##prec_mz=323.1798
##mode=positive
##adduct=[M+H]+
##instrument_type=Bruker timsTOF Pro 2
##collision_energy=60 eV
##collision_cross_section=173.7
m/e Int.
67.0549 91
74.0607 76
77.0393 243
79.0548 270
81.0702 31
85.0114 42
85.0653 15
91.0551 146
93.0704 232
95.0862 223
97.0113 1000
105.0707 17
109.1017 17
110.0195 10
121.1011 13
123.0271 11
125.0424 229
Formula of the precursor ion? C17H27N2O2S+
Main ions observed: 125.0424 C7H9S+, 97.0113 C5H5S+, 95.0862 C7H11+, 93.0704 C7H9+, 91.0551 C7H7+, 79.0548 C6H7+, 77.0393 C6H5+, 67.0549 C5H7+
What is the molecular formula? C17H26N2O2S
Compute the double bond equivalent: 6
Functional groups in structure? urea, thiophene
Propose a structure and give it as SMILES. CC(CNC(=O)NC1CCOC2(CCCC2)C1)c1ccsc1
Compound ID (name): 3-{6-oxaspiro[4.5]decan-9-yl}-1-[2-(thiophen-3-yl)propyl]urea
